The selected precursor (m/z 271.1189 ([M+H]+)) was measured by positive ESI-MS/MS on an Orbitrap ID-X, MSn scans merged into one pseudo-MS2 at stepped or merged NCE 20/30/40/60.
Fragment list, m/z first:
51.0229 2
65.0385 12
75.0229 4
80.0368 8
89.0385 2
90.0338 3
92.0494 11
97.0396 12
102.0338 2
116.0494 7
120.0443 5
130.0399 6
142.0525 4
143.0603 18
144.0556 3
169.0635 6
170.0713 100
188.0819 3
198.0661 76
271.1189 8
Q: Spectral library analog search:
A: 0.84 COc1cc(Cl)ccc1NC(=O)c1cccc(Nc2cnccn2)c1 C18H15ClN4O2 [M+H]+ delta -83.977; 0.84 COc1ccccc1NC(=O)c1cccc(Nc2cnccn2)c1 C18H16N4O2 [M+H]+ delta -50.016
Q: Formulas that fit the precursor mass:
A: C14H14N4O2 (-0.2 ppm), C14H22OS2 (+1.5 ppm), C11H23FO2S2 (-2.7 ppm), C11H15FN4O3 (-4.4 ppm), C9H14F4N4O (+4.6 ppm); 12 CHNOPSFCl formulas within 5 ppm
Q: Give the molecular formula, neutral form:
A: C14H14N4O2
Q: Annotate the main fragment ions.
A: 198.0661 C11H8N3O+, 170.0713 C10H8N3+, 169.0635 C10H7N3+, 143.0603 C9H7N2+, 120.0443 C7H6NO+, 116.0494 C8H6N+, 92.0494 C6H6N+, 80.0368 C4H4N2+
Q: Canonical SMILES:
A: O=C(c1cccc(Nc2ncccn2)c1)N1CC(O)C1
